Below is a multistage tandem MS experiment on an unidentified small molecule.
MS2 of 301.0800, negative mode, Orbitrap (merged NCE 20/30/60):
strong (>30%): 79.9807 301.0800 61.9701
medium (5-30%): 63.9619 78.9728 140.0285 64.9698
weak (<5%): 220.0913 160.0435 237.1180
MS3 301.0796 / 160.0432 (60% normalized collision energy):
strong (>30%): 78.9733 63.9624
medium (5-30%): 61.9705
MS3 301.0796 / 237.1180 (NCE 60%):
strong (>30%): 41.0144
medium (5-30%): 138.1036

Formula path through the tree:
C11H17N4O2S2-, minus C5H7N3S gives C6H10NO2S-
Adduct: [M-H]-
Formula: C11H18N4O2S2
Smiles: NS(=O)(=O)CC1CCCN(c2nc(C3CC3)ns2)C1
Name: [1-(3-cyclopropyl-1,2,4-thiadiazol-5-yl)piperidin-3-yl]methanesulfonamide
